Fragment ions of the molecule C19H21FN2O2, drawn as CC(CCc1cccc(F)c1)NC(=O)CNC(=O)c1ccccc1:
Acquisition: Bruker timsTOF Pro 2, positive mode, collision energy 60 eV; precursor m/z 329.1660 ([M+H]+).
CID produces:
intense at m/z 109.045 [C7H6F+], 105.034 [C7H5O+], 77.039 [C6H5+].
faint at m/z 83.029.
